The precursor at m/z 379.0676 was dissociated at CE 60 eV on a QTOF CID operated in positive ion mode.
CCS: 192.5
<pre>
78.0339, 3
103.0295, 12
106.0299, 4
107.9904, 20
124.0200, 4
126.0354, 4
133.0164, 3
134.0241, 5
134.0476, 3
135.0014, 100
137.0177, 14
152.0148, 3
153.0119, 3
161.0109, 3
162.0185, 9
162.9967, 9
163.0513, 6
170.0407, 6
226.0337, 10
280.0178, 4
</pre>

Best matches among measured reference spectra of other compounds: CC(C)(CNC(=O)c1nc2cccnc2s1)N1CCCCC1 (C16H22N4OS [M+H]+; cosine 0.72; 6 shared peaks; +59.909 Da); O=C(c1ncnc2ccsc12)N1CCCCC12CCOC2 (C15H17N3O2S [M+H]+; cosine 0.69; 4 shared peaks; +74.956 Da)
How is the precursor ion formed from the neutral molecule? [M+H]+
Which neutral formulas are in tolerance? C16H12F2N4O3S (+1.3 ppm), C19H6N8O2 (-2.8 ppm), C17H11N6O3P (-7.1 ppm), C18H11ClN6O2 (-7.6 ppm); 182 CHNOPSFCl formulas within 10 ppm
Neutral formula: C16H12F2N4O3S
What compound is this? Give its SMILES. NC(=O)c1ccc(OCC(F)F)c(NC(=O)c2nc3cccnc3s2)c1
